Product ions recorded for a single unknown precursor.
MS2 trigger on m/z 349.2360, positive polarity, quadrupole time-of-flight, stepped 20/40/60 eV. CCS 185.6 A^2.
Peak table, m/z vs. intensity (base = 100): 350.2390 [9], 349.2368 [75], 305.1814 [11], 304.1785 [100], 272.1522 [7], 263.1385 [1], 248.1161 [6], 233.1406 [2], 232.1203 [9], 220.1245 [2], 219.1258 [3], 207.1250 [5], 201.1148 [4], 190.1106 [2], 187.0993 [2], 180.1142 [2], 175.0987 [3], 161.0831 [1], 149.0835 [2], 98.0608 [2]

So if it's [M+H]+, the molecule itself is 349.2360 - 1.0073 = 348.2287 Da.
Accurate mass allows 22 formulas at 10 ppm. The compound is C17H28N6O2 (+3.9 ppm, 7 rings plus double bonds).
Fragment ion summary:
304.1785 C15H22N5O2+, loss of dimethylamine or ethylamine (C2H7N)
272.1522 C14H18N5O+, loss of C3H11NO
248.1161 C11H14N5O2+, loss of C6H15N
232.1203 C11H14N5O+, loss of C6H15NO
207.1250 C10H15N4O+, loss of C7H14N2O
Compound: 1-{6-[(2S,4S)-2-[(dimethylamino)methyl]-4-methoxypyrrolidin-1-yl]pyrimidin-4-yl}-1,4-diazepan-5-one. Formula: C17H28N6O2. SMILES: n1cnc(N2CCNC(=O)CC2)cc1N1CC(OC)CC1CN(C)C.
